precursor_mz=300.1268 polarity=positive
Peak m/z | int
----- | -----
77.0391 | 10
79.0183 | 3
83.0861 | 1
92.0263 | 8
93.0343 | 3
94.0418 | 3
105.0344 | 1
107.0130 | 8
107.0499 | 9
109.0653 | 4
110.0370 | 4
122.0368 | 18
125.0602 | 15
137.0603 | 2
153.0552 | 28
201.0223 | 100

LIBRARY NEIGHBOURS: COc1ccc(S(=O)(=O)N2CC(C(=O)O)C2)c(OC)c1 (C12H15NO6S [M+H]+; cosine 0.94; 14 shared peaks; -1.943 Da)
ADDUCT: [M+H]+
CANDIDATE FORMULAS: C14H21NO4S (+1.3 ppm), C9H22ClN5O2S (+4.2 ppm), C10H20F2N3O3P (-5.1 ppm), C12H18FN5OS (-7.0 ppm), C14H22ClN3S (-9.3 ppm); 30 CHNOPSFCl formulas within 10 ppm
FORMULA: C14H21NO4S
FRAGMENTS: 201.0223 C8H9O4S+, 125.0602 C7H9O2+, 122.0368 C7H6O2+, 109.0653 C7H9O+, 107.0499 C7H7O+, 94.0418 C6H6O+, 92.0263 C6H4O+, 77.0391 C6H5+
DIAGNOSTIC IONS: 77.0391 = phenyl
GROUPS: methoxy, sulfonamide, benzene ring
SMILES: COc1ccc(S(=O)(=O)NC2CCCCC2)c(OC)c1
INSTRUMENT: Bruker timsTOF Pro 2
COLLISION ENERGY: stepped 20/40/60 eV
CCS: 238.8
